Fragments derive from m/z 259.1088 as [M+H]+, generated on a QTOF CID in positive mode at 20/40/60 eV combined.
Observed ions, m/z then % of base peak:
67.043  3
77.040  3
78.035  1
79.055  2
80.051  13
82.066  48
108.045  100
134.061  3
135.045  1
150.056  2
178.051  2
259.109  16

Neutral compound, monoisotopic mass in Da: 258.1004
The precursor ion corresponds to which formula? C14H15N2O3+
What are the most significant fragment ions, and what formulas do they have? 108.045 C6H6NO+; 82.066 C5H8N+; 80.051 C5H6N+; 77.040 C6H5+; 67.043 C4H5N+
Annotate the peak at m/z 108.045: C6H6NO+
Which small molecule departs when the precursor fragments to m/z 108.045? C8H9NO2
Any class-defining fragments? 77.040 = phenyl
Neutral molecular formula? C14H14N2O3
Degrees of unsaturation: 9
functional_groups: carboxylic acid, amide, benzene ring
SMILES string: Cc1cc(NC(=O)c2cccn2C)ccc1C(=O)O
